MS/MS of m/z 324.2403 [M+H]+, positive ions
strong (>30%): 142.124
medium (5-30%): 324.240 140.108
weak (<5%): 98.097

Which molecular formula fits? C16H29N5O2. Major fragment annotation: 142.124 C8H16NO+, 140.108 C8H14NO+, 98.097 C6H12N+. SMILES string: C(CO)N1CCC(CN(C)CC(=O)Nc2cc(C)nn2C)CC1. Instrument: Bruker timsTOF Pro 2. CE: 20/40/60 eV combined. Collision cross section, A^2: 177.8.
